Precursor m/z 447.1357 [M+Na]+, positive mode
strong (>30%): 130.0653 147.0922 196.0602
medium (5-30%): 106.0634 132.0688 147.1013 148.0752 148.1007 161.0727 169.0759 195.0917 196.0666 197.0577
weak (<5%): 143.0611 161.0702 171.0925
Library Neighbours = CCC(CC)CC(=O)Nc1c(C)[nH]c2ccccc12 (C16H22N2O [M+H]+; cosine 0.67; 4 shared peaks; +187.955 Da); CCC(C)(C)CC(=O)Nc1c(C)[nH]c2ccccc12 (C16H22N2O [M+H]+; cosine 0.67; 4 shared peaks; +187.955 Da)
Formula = C23H24N2O4S
Smiles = CCOc1ccc(S(=O)(=O)N2CCCc3cccc(NC(C)=O)c32)c2ccccc12
Instrument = Bruker timsTOF Pro 2
Collision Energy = 60 eV
Ccs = 201.6
